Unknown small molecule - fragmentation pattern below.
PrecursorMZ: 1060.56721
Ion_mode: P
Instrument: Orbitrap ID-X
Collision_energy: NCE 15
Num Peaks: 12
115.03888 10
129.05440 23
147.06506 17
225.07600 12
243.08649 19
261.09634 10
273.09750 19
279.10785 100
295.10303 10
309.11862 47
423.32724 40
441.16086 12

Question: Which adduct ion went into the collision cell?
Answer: [M+NH4]+
Question: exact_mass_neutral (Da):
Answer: 1042.5349
Question: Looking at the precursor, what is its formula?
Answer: C52H86NO21+
Question: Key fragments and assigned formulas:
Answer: 309.11862 C12H21O9+, 147.06506 C6H11O4+, 129.05440 C6H9O3+
Question: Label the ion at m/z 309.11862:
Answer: C12H21O9+
Question: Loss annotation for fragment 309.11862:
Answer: C40H65NO12
Question: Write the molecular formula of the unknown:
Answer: C52H82O21
Question: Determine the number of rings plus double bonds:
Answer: 12
Question: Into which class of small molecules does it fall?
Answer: Lipids and lipid-like molecules > Prenol lipids > Terpene glycosides
Question: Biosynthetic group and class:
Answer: Terpenoids > Triterpenoids
Question: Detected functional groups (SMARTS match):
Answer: ester, alcohol, glycoside
Question: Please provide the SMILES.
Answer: C=C1CCC2(C(=O)OC3OC(CO)C(O)C(O)C3O)CCC3(C)C(=CCC4C5(C)CCC(OC6OC(CO)C(OC7OC(C)C(O)C(O)C7O)C(OC7OCC(O)C(O)C7O)C6O)C(C)(C)C5CCC43C)C2C1
